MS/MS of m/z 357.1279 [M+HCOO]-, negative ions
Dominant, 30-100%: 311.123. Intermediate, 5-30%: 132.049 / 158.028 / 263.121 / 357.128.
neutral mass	312.1308
formula	C15H21FN2O2S
neutral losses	CH2O2 (formic acid from the adduct) to 311.123
smiles	O=C(NCCCc1cccc(F)c1)NCC1(O)CCSC1
instrument	Bruker timsTOF Pro 2
collision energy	20 eV
ccs	186.0
